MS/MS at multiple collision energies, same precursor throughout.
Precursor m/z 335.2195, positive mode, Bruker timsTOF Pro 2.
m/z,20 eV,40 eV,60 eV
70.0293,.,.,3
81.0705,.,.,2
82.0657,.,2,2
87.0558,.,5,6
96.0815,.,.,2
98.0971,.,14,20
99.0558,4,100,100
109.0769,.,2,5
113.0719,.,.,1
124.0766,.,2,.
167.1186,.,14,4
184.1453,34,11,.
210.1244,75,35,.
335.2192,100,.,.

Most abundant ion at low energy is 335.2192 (C16H27N6O2+); at high energy it is 99.0558 (C4H7N2O+).
Question: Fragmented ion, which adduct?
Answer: [M+H]+
Question: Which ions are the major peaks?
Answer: 210.1244 C10H16N3O2+; 184.1453 C9H18N3O+; 167.1186 C9H15N2O+; 99.0558 C4H7N2O+; 98.0971 C6H12N+
Question: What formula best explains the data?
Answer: C16H26N6O2
Question: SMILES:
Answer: Cn1cc(CCNC(=O)N2CCC(CN3CCNC3=O)CC2)cn1
Question: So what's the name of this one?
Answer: N-[2-(1-methyl-1H-pyrazol-4-yl)ethyl]-4-[(2-oxoimidazolidin-1-yl)methyl]piperidine-1-carboxamide
